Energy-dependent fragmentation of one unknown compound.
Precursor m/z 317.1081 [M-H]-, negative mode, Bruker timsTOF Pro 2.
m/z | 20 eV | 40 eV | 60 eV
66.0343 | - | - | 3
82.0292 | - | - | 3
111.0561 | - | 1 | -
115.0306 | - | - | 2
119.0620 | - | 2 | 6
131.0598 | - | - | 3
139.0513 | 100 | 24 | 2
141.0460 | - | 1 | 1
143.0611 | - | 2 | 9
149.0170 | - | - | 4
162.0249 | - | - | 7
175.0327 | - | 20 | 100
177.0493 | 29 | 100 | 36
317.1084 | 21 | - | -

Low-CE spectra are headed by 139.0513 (C6H7N2O2-); high-CE spectra are headed by 175.0327 (C9H7N2S-).
Key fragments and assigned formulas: 177.0493 C9H9N2S-, 175.0327 C9H7N2S-, 139.0513 C6H7N2O2-
Anyone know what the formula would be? C15H18N4O2S
What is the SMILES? Cc1nc(C)c2c(C)c(C(=O)NCC(=O)NC3CC3)sc2n1
